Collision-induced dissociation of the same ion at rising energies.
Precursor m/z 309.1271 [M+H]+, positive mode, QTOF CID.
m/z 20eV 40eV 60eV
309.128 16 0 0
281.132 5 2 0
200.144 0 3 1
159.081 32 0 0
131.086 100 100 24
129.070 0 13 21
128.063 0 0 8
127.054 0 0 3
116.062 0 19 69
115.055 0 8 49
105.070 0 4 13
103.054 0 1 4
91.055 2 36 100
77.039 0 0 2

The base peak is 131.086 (C10H11+) when the collision energy is low and 91.055 (C7H7+) when it is high.
Q: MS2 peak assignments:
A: 159.081 C11H11O+; 131.086 C10H11+; 129.070 C10H9+; 116.062 C9H8+; 115.055 C9H7+; 105.070 C8H9+; 91.055 C7H7+
Q: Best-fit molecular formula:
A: C15H20N2O3S
Q: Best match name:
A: 1-[1-(3-methylphenyl)cyclopropanecarbonyl]pyrrolidine-3-sulfonamide
Q: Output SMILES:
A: Cc1cccc(C2(C(=O)N3CCC(S(N)(=O)=O)C3)CC2)c1
